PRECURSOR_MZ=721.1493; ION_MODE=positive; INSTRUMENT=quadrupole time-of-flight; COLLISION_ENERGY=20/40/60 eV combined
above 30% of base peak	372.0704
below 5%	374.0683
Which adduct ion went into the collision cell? [2M+Na]+
Give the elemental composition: C17H19NO3S2
